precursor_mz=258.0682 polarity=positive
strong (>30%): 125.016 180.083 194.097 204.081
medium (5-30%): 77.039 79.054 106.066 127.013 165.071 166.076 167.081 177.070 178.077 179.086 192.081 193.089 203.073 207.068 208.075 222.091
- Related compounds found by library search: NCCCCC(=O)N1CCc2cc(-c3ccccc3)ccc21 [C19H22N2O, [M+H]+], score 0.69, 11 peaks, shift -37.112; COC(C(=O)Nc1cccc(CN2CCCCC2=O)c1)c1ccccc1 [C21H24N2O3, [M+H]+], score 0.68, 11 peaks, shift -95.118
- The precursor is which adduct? [M+H-CH3OH]+
- Neutral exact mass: 289.0870
- Possible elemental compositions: C16H16ClNO2 (+0.6 ppm), C15H16NO3P (+1.2 ppm), C9H18F2NO5P (-6.7 ppm), C9H21ClFN3S2 (+7.6 ppm); 42 CHNOPSFCl formulas within 10 ppm
- Give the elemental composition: C16H16ClNO2
- Annotated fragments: 204.081 C15H10N+, 194.097 C14H12N+, 180.083 C13H10N+
- Key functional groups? amide, methoxy, benzene ring, aryl chloride
- Elucidated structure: c1ccc(CC(=O)Nc2cccc(COC)c2)c(Cl)c1
- Which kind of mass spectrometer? Bruker timsTOF Pro 2
- CE: 40 eV
- Collision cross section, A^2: 163.4
